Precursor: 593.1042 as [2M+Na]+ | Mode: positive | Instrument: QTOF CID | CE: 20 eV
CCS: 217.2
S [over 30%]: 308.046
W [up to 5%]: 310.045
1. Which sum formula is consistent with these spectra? C13H13ClFNO3
2. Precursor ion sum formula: C26H26Cl2F2N2NaO6+
